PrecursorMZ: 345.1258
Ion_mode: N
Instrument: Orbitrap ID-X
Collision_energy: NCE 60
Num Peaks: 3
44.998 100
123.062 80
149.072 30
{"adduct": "[M+HCOO]-", "formula": "C17H17FN2O2", "precursor_ion": "C18H18FN2O4-", "fragments": "149.072 C8H9N2O-; 123.062 C8H8F-", "smiles": "c1c(NC(=O)C(C)c2cccc(F)c2)cnc2c1COCC2"}
